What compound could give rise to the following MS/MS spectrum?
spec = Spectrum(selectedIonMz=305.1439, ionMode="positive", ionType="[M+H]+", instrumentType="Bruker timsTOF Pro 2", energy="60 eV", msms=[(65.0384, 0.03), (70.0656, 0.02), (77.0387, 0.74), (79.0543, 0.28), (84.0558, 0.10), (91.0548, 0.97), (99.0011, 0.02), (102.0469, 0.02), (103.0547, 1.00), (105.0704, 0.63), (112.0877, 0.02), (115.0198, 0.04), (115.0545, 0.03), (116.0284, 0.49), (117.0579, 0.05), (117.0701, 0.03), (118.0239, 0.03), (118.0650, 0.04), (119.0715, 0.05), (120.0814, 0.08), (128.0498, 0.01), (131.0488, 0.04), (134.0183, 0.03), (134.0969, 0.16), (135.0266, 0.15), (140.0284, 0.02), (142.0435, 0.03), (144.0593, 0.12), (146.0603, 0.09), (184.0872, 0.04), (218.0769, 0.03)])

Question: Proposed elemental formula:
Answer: C15H20N4OS
Question: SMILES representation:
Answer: CCn1c(C)nnc1SC(Cc1ccccc1)C(=O)NC
